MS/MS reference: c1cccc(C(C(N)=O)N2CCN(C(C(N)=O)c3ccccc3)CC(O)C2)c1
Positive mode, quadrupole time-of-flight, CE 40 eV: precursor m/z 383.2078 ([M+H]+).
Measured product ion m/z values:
over 30% | 106.0656 [C7H8N+], 132.0815 [C9H10N+], 134.0607 [C8H8NO+], 187.1233 [C12H15N2+], 205.1336 [C12H17N2O+]
5 to 30% | 91.0547 [C7H7+], 177.1029 [C10H13N2O+], 204.1259 [C12H16N2O+]
CCS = 187.4
